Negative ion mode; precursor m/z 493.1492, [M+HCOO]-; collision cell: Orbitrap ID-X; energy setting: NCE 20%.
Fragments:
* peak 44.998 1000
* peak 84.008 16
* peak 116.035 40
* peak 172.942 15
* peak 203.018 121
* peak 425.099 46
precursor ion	C18H24F3N6O5S-
formula	C17H23F3N6O3S
smiles	O=S(=O)(N1CCCCCC1)N1CCC(COc2ccc3nnc(C(F)(F)F)n3n2)C1
